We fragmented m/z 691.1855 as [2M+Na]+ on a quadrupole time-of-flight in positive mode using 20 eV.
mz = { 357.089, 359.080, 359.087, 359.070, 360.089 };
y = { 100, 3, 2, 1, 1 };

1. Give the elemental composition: C16H18N2O4S
